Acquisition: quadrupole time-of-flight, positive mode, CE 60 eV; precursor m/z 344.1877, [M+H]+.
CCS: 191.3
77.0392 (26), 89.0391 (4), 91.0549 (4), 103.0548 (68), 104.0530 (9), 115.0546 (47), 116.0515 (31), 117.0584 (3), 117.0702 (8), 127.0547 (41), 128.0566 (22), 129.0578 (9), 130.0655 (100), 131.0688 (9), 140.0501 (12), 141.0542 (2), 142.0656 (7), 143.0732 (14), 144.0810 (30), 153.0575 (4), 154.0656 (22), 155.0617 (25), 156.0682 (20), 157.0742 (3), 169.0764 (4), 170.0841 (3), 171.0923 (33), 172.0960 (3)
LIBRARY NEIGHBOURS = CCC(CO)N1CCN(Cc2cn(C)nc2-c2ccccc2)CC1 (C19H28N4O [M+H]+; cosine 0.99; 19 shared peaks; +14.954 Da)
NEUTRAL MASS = 343.1797
FORMULA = C21H21N5
FRAGMENTS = 171.0923 C11H11N2+, 156.0682 C10H8N2+, 155.0617 C10H7N2+, 154.0656 C11H8N+, 77.0392 C6H5+
NAME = [(1-methyl-3-phenyl-1H-pyrazol-4-yl)methyl][(5-phenyl-1H-pyrazol-3-yl)methyl]amine
SMILES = Cn1cc(CNCc2cc(-c3ccccc3)[nH]n2)c(-c2ccccc2)n1
